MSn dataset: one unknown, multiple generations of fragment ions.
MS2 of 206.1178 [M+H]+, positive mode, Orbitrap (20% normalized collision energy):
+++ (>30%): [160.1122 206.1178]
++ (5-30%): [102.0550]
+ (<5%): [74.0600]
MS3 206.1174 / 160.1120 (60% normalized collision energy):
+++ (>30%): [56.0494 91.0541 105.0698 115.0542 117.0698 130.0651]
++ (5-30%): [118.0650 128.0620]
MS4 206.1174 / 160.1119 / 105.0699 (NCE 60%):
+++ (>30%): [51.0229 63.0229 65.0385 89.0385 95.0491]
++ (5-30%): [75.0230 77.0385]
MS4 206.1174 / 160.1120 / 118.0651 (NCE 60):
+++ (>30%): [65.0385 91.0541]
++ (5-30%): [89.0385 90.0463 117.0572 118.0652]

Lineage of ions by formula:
C12H16NO2+, minus CH2O2 gives C11H14N+, minus C3H5N gives C8H9+
C12H16NO2+, minus CH2O2 gives C11H14N+, minus C3H6 gives C8H8N+
Formula	C12H15NO2
Smiles	CC(C(=O)O)N1CCc2ccccc2C1
